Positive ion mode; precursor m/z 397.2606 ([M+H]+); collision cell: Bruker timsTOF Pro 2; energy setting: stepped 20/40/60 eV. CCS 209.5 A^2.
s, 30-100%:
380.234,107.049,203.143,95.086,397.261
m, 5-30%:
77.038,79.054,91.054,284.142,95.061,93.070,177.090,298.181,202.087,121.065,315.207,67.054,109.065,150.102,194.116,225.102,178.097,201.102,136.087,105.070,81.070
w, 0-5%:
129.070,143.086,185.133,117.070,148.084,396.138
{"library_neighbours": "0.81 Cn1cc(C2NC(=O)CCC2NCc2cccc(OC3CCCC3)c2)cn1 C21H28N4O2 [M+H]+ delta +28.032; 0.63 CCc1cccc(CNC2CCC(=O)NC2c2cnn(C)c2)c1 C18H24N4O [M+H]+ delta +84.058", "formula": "C23H32N4O2", "neutral_losses": "H3N (ammonia) to 380.234", "smiles": "Cn1cc(C2NC(=O)CCC2NCc2cccc(OCC3CCCCC3)c2)cn1"}
